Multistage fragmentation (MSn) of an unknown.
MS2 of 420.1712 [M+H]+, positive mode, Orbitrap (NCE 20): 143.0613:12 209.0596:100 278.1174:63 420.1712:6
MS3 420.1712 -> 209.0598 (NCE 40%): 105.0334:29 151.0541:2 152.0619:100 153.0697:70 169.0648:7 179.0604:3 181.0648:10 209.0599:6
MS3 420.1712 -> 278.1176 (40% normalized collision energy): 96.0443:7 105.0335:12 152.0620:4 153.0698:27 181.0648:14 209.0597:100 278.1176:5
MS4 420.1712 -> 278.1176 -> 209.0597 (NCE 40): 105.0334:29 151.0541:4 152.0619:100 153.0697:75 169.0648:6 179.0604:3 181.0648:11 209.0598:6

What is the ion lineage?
C24H23FN3O3+ -(C10H14FN3O)-> C14H9O2+
C24H23FN3O3+ -(C6H7FN2O)-> C18H16NO2+ -(C4H7N)-> C14H9O2+
{"formula": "C24H22FN3O3", "smiles": "CCc1ncnc(OC2CCN(C(=O)c3ccccc3C(=O)c3ccccc3)C2)c1F"}
